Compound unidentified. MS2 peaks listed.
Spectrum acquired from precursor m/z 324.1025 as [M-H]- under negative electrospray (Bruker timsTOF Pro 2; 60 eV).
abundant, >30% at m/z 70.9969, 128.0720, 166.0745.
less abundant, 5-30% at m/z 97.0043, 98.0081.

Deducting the [M-H]- adduct from the precursor gives 324.1025 + 1.0073 = 325.1098 Da.
Of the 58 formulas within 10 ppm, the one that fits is C14H19N3O4S (+0.5 ppm, RDBE 7).
Identify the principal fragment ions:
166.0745 C8H10N2O2-, loss of C6H8NO2S
128.0720 C6H10NO2-, loss of C8H8N2O2S
98.0081 C4H4NS-, loss of C10H14N2O4
It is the C14H19N3O4S compound drawn as Cc1ncsc1C(=O)N(C)CC(=O)N1CCCC(C(=O)O)C1.
